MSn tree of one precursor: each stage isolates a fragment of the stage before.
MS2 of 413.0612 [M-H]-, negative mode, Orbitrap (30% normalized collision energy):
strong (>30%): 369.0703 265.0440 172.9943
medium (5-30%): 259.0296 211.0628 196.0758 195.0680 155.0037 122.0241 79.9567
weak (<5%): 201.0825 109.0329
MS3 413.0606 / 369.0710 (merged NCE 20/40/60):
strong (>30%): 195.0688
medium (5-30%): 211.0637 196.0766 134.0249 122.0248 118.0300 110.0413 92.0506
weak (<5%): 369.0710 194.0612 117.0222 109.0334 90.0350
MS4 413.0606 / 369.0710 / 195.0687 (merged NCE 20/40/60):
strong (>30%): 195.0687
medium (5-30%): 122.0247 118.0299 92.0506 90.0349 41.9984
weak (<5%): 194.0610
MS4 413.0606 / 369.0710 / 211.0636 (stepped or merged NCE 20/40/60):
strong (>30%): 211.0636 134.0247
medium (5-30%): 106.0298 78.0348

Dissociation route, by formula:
C20H14FN2O5S-, minus CO2 gives C19H14FN2O3S-, minus C6H5FNO2S gives C13H9NO-
C20H14FN2O5S-, minus CO2 gives C19H14FN2O3S-, minus C6H5FNOS gives C13H9NO2-
Which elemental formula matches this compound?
C20H15FN2O5S
Write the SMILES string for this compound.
O=C(O)c1ccccc1C(=O)Nc1ccc(S(=O)(=O)Nc2ccc(F)cc2)cc1
